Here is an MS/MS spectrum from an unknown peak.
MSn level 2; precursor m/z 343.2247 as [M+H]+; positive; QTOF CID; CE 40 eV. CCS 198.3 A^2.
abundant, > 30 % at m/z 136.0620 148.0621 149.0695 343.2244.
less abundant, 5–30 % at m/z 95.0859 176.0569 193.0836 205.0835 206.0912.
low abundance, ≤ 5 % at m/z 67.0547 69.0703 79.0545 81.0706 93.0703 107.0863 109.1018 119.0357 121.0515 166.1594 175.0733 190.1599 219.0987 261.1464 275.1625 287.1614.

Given [M+H]+, one obtains M = 343.2247 - 1.0073 = 342.2174 Da.
Even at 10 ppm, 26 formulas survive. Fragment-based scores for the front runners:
C15H27FN6O2 -1.5 ppm, 52%
C18H26N6O +1.8 ppm, 96%
C15H30N6OS -8.1 ppm, 51%
The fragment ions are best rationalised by C18H26N6O (delta +1.8 ppm, RDBE 9).
Given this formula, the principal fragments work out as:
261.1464 C12H17N6O+, loss of C6H10
206.0912 C8H10N6O+, loss of C10H17
205.0835 C8H9N6O+, loss of C10H18
193.0836 C7H9N6O+, loss of C11H18
176.0569 C7H6N5O+, loss of C11H21N
148.0621 C6H6N5+, loss of C12H21NO
136.0620 C5H6N5+, loss of C13H21NO; protonated adenine
109.1018 C8H13+, loss of C10H14N6O
95.0859 C7H11+, loss of C11H16N6O
This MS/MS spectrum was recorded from CC1(C)C2CCC(CCNC(=O)Cn3cnc4c(N)ncnc43)C1C2, which has the formula C18H26N6O.
